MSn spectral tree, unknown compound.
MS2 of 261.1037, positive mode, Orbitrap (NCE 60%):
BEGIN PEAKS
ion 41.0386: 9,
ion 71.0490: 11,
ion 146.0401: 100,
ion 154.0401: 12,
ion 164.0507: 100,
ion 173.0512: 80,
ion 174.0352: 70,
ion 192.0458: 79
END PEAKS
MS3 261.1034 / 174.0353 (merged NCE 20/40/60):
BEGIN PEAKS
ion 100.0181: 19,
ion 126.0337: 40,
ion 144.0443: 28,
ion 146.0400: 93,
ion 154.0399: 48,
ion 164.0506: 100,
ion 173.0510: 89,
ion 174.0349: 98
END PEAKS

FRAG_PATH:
C14H14FN2O2+, minus C4H9NO gives C10H5FNO+
Ion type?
[M+H]+
Identify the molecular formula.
C14H13FN2O2
Suggested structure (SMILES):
O=C(NC1CCOC1)c1cc(F)cc2cccnc12
What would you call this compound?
6-fluoro-N-(oxolan-3-yl)quinoline-8-carboxamide
